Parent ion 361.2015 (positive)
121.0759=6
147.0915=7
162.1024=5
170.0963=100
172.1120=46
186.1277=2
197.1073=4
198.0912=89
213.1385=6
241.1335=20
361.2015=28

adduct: [M+H]+
formula: C22H24N4O
precursor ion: C22H25N4O+
fragments: 198.0912 C13H12NO+; 172.1120 C12H14N+; 170.0963 C12H12N+
rdbe: 13
name: 2,6,8-TRIMETHYL-4-[4-(PYRIDIN-2-YL)PIPERAZINE-1-CARBONYL]QUINOLINE
smiles: Cc1cc(C)c2nc(C)cc(C(=O)N3CCN(c4ccccn4)CC3)c2c1
instrument: Orbitrap ID-X
collision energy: NCE 45%
